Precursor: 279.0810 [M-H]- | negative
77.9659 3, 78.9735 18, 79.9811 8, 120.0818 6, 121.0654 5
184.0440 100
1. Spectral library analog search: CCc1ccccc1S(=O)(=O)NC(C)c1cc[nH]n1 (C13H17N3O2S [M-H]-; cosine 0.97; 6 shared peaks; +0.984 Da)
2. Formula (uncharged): C13H16N2O3S
3. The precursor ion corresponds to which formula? C13H15N2O3S-
4. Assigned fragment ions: 184.0440 C8H10NO2S-; 79.9811 H2NO2S-; 78.9735 HNO2S-
5. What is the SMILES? CCc1ccccc1S(=O)(=O)NCCc1cnoc1
6. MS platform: Bruker timsTOF Pro 2
7. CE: 40 eV
8. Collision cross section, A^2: 160.8
